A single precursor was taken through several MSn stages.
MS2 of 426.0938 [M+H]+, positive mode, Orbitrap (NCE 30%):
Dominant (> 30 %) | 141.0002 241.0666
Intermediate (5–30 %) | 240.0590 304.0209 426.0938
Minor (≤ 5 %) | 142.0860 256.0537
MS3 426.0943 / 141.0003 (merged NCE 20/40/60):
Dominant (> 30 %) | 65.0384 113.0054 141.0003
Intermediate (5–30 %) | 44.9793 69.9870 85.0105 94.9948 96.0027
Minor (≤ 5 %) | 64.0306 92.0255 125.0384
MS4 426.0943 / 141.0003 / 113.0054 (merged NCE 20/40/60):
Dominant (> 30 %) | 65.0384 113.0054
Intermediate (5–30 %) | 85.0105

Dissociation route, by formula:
C21H20N3O3S2+, minus C15H15N3OS gives C6H5O2S+, minus CO gives C5H5OS+
Assigned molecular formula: C21H19N3O3S2. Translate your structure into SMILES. CCOc1ccccc1S(=O)(=O)Nc1cccc(-c2nc3cccnc3s2)c1C.
